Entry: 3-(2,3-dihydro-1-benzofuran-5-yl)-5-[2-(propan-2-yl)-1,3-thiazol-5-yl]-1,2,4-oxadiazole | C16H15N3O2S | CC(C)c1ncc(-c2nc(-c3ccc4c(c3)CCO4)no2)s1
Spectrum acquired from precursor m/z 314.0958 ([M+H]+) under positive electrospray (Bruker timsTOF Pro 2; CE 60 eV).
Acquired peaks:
over 30%: m/z 91.055 [C7H7+],104.050,127.046 [C6H9NS+],131.061 [C8H7N2+],159.057 [C9H7N2O+]
5 to 30%: m/z 77.039 [C6H5+],83.991 [C3H2NS+],85.011,94.066,112.022 [C5H6NS+],116.050,119.050 [C8H7O+],126.038 [C6H8NS+],132.045,145.052,245.038,255.059 [C14H11N2OS+],270.071 [C14H12N3OS+],298.065 [C15H12N3O2S+]
